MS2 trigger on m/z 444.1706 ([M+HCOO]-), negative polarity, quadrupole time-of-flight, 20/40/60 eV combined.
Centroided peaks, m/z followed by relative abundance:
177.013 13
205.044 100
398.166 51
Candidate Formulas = C20H25N5O2S (-1.2 ppm), C14H24F3N5O5 (-1.4 ppm), C15H28F3N5S2 (-3.6 ppm), C14H30ClN5O4S (+4.2 ppm); 90 CHNOPSFCl formulas within 10 ppm
Formula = C20H25N5O2S
Fragments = 398.166 C20H24N5O2S-; 205.044 C10H9N2OS-; 177.013 C8H5N2OS-
Neutral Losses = CH2O2 (formic acid from the adduct) to 398.166
Rdbe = 11
Smiles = Cc1nn(C)cc1C(C)NC(=O)CCn1cnc2sc3c(c2c1=O)CCCC3
